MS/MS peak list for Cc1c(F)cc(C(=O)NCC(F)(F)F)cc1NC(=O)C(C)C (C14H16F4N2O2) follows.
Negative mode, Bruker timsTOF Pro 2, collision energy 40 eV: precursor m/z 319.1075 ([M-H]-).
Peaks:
LOW ABUNDANCE: [216.0825	188.0392 [C10H5FN2O-]	163.0439 [C9H6FNO-]]
LESS ABUNDANT: [259.0889 [C14H12FN2O2-]	249.0653 [C10H9F4N2O-]	246.0609	244.0651	229.0590 [C10H8F3N2O-]	220.0773 [C12H11FNO2-]	209.0527 [C10H7F2N2O-]	206.0977 [C12H13FNO-]	204.0825 [C12H11FNO-]	161.0520 [C9H6FN2-]	134.0424	133.0462	103.9951 [C3F2NO-]]
ABUNDANT: [194.0981	189.0466 [C10H6FN2O-]	177.0465 [C9H6FN2O-]	124.0571 [C7H7FN-]]
Collision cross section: 167.8
